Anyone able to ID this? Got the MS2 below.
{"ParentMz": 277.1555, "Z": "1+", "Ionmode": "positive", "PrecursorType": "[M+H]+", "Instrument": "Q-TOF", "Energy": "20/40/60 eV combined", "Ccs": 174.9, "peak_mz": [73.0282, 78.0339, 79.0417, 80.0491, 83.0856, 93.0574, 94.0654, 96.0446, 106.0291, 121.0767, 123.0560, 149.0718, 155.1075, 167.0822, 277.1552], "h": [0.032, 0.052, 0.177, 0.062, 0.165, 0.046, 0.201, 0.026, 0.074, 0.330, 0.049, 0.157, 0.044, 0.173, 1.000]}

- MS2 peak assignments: 167.0822 C8H11N2O2+, 149.0718 C8H9N2O+, 121.0767 C7H9N2+, 106.0291 C6H4NO+, 94.0654 C6H8N+, 83.0856 C6H11+, 80.0491 C5H6N+, 79.0417 C5H5N+
- Single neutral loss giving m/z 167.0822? C7H10O
- Candidate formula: C15H20N2O3
- Can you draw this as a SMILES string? O=C(NCCOC(=O)C1CCCCC1)c1ccncc1
